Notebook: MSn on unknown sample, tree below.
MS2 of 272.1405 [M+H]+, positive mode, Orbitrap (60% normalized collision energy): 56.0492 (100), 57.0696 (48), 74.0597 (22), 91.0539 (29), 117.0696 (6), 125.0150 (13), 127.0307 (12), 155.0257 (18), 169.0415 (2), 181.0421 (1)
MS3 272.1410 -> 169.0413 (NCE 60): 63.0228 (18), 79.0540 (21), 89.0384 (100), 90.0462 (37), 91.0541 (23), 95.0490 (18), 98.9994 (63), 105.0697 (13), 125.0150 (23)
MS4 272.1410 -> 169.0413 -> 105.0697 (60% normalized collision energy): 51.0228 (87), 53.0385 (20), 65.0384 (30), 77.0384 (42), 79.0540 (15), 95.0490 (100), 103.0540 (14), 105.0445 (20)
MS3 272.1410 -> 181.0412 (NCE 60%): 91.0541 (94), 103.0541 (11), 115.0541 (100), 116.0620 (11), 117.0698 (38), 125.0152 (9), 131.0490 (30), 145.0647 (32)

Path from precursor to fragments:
C14H23ClNO2+ -(C5H13NO)-> C9H10ClO+ -(CHClO)-> C8H9+
C14H23ClNO2+ -(C4H13NO)-> C10H10ClO+
FORMULA: C14H22ClNO2
SMILES: Cc1ccc(Cl)c(OCC(O)CNC(C)(C)C)c1
NAME: Bupranolol
